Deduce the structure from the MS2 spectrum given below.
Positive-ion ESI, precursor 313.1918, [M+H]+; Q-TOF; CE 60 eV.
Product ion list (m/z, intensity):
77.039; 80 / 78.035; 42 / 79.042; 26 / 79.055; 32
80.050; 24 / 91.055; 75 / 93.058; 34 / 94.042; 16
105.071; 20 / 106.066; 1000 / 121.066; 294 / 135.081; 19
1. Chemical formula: C19H24N2O2
2. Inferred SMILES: COc1ccc(C(C)C(C)NC(=O)CCc2ccncc2)cc1
